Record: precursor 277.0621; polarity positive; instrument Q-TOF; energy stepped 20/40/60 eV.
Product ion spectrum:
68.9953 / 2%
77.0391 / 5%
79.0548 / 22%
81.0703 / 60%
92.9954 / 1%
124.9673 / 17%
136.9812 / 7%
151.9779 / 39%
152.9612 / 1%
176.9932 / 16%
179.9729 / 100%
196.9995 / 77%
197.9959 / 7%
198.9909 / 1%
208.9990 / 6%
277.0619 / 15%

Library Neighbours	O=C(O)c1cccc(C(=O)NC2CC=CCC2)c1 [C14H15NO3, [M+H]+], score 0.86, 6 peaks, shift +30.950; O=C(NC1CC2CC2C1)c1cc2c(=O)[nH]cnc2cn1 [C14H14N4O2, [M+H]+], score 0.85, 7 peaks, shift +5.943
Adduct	[M+H-H2O]+
Formula	C11H13F3N2O2S
Fragments	196.9995 C5H4F3N2OS+; 179.9729 C5HF3NOS+; 151.9779 C4HF3NS+; 81.0703 C6H9+; 79.0548 C6H7+
Groups	amide, alcohol, thiazole, trifluoromethyl
Smiles	O=C(NCC1(O)CCCC1)c1ncsc1C(F)(F)F
